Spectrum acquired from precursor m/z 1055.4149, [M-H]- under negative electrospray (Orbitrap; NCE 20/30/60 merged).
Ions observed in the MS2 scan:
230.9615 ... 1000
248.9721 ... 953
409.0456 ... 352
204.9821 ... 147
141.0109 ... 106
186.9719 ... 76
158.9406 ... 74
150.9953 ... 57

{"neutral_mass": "1056.4252", "precursor_ion": "C52H73Cl2O18-", "fragments": "409.0456 C16H19Cl2O8-; 248.9721 C9H7Cl2O4-; 230.9615 C9H5Cl2O3-; 204.9821 C8H7Cl2O2-; 186.9719 C8H5Cl2O-", "formula": "C52H74Cl2O18", "rdbe": "15", "class": "Phenylpropanoids and polyketides / Macrolides and analogues", "np_class": "Polyketides > Macrolides > Ansa macrolides", "groups": "ester, lactone, phenol, alcohol, methoxy, benzene ring, aryl chloride", "name": "Fidaxomicin", "smiles": "CCc1c(Cl)c(O)c(Cl)c(O)c1C(=O)OC1C(C)OC(OCC2=CC=CCC(O)C(C)=CC(CC)C(OC3OC(C)(C)C(OC(=O)C(C)C)C(O)C3O)C(C)=CC(C)=CCC(C(C)O)OC2=O)C(OC)C1O"}
